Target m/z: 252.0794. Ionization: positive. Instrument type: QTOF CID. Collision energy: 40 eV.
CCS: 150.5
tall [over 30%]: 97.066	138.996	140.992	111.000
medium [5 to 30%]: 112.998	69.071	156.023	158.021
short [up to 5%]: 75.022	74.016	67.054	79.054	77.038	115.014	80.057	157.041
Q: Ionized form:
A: [M+H-H2O]+
Q: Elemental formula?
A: C13H16ClNO3
Q: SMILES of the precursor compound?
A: CCC(C)(CC(=O)O)NC(=O)c1ccccc1Cl
